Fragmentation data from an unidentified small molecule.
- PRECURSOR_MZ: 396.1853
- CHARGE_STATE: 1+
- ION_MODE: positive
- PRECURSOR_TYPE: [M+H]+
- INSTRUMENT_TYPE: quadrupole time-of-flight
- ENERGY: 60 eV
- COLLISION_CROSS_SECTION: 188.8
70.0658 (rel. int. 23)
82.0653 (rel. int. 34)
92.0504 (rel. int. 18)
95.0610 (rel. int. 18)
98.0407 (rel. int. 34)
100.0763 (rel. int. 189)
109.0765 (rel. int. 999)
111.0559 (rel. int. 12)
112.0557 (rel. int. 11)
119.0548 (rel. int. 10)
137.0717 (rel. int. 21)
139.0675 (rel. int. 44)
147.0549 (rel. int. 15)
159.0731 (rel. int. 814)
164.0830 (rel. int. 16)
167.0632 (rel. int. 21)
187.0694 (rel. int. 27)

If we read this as [M+H]+, the neutral should be 396.1853 - 1.0073 = 395.1780 Da.
Of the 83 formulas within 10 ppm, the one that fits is C18H23F2N5O3 (+2.9 ppm, RDBE 9).
Identify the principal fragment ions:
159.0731 C7H9F2N2+, loss of C11H15N3O3
109.0765 C6H9N2+, loss of C12H15F2N3O3
100.0763 C5H10NO+, loss of C13H14F2N4O2
82.0653 C5H8N+, loss of C13H16F2N4O3
Proposed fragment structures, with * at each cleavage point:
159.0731 *Cc1c(C)nn(C(F)F)c1C
109.0765 *Cc1c(C)nn(*)c1C
100.0763 *NC1(*)CCOCC1
Formula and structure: C18H23F2N5O3; Cc1nn(C(F)F)c(C)c1CC(=O)NC1(c2nc(C3CC3)no2)CCOCC1
